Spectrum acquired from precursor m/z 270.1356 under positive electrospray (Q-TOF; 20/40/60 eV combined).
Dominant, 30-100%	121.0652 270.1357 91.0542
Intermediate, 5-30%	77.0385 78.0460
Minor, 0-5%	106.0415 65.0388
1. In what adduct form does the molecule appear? [M+H]+
2. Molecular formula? C14H15N5O
3. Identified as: N-[(3-methoxyphenyl)methyl]-1-methyl-1H-pyrazolo[3,4-d]pyrimidin-4-amine
4. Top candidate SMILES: n1cnc2c(cnn2C)c1NCc1cccc(OC)c1
